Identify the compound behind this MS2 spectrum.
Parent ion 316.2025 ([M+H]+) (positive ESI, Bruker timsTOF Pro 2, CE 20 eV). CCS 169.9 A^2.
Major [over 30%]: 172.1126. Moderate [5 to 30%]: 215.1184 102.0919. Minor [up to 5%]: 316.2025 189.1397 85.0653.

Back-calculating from [M+H]+, 316.2025 - 1.0073 yields a neutral mass of 315.1952 Da.
18 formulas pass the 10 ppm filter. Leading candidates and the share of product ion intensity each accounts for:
C9H27FN7O2P +1.4 ppm, 100%
C18H25N3O2 +1.7 ppm, 100%
C8H23F2N9O2 +3.0 ppm, 100%
C11H22FN9O +6.6 ppm, 100%
Rather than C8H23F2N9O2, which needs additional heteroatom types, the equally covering C18H25N3O2 is selected (+1.7 ppm, RDBE 8).
So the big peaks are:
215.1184 C13H15N2O+, loss of C5H11NO
189.1397 C12H17N2+, loss of C6H9NO2
172.1126 C12H14N+, loss of C6H12N2O2
102.0919 C5H12NO+, loss of C13H14N2O
Substructures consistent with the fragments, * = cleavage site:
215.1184 *C(=O)NCCc1cn(C)c2cc(C)ccc12
189.1397 *NCCc1cn(C)c2cc(C)ccc12
172.1126 *CCc1cn(C)c2cc(C)ccc12
102.0919 *NC1CCOCC1
Correct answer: C1CC(NC(=O)NCCc2cn(C)c3cc(C)ccc23)CCO1 with formula C18H25N3O2
